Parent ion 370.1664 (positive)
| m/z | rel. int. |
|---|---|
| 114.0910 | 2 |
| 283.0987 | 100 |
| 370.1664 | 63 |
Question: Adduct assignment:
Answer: [M+H]+
Question: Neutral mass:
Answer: 369.1601
Question: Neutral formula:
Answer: C19H20FN5O2
Question: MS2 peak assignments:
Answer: 283.0987 C15H12FN4O+
Question: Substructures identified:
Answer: tertiary amine, benzene ring, pyridine, morpholine, aryl fluoride
Question: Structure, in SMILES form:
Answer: Fc1ccc(-c2noc(-c3ccc(NCCN4CCOCC4)nc3)n2)cc1
Question: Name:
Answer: 5-[3-(4-FLUOROPHENYL)-1,2,4-OXADIAZOL-5-YL]-N-[2-(MORPHOLIN-4-YL)ETHYL]PYRIDIN-2-AMINE
Question: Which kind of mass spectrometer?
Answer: Orbitrap ID-X
Question: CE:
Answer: 20% (normalized)
